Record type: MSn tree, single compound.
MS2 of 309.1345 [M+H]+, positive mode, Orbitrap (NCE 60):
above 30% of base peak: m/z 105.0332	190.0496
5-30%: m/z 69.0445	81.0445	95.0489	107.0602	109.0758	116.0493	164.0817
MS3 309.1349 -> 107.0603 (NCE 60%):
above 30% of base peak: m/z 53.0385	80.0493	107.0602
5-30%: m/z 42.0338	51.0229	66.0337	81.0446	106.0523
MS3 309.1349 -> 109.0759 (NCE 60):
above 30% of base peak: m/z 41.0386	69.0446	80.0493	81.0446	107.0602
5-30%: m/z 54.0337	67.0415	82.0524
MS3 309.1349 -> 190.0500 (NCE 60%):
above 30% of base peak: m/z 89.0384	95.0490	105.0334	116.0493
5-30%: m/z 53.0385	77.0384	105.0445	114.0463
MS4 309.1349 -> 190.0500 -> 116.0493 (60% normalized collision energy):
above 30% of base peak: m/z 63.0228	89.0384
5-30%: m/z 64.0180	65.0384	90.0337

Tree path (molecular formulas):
C17H17N4O2+ -(C11H10N2O2)-> C6H7N2+
C17H17N4O2+ -(C11H8N2O2)-> C6H9N2+
1. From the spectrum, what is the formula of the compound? C17H16N4O2
2. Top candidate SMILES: C(=O)(c1cc(-c2ccccc2)on1)N1CC(Cn2ccnc2)C1
